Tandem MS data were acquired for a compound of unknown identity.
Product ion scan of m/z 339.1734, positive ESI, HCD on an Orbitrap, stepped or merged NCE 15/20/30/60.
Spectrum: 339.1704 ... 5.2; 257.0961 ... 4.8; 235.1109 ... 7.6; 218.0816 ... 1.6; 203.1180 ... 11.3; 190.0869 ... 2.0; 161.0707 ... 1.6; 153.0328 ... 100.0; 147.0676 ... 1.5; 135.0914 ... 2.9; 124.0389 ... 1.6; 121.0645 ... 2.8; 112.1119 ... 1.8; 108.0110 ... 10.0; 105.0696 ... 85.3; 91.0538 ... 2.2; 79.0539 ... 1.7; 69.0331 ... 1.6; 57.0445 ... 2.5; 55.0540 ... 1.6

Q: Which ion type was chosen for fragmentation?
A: [M+H]+
Q: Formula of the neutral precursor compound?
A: C17H26N2O3S
Q: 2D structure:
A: CC(NC(=O)CN(C1CCCCC1)S(C)(=O)=O)c1ccccc1
